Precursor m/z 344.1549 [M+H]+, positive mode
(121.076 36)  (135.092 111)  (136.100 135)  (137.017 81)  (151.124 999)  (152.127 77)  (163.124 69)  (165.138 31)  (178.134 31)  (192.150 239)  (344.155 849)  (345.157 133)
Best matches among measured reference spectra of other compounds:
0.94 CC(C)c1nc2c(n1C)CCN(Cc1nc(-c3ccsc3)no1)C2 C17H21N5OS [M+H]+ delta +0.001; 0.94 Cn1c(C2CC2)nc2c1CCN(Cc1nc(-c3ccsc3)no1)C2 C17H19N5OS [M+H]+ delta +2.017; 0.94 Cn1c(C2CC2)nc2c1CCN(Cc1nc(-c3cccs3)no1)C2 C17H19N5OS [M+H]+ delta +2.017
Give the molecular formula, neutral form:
C17H21N5OS
Assigned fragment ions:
192.150 C11H18N3+; 151.124 C9H15N2+; 137.017 C6H5N2S+; 136.100 C8H12N2+; 135.092 C8H11N2+
Unsaturation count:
10
Notes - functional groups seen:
tertiary amine; thiophene; imidazole
SMILES:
CC(C)c1nc2c(n1C)CCN(Cc1nc(-c3cccs3)no1)C2
Instrument:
Bruker timsTOF Pro 2
CE:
20/40/60 eV combined
CCS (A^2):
172.0
